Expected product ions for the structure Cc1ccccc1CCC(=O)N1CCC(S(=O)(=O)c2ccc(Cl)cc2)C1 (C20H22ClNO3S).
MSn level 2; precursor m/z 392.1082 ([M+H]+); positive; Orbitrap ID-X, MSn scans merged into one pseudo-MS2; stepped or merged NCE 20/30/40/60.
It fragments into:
> 65.0385 3
> 68.0493 3
> 70.0649 57
> 71.0728 11
> 91.0540 6
> 105.0695 26
> 117.0695 2
> 119.0852 24
> 139.0055 2
> 246.0350 100
> 392.1080 41
